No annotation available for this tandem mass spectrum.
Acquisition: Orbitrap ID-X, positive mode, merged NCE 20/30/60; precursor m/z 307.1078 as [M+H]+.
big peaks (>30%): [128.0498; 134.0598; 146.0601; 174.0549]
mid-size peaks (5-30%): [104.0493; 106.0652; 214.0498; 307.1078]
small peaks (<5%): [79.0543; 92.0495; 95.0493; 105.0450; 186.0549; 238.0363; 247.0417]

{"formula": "C18H14N2O3", "smiles": "O=C(COC(=O)c1ccc2ccccc2n1)Nc1ccccc1"}
